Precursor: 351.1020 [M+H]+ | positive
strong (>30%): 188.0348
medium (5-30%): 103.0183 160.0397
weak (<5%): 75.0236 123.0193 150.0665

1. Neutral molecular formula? C16H18N2O5S
2. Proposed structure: CN1C(=O)c2ccc(C(=O)N3CCCC(S(C)(=O)=O)C3)cc2C1=O
3. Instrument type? Bruker timsTOF Pro 2
4. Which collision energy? 40 eV
5. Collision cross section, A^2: 181.4
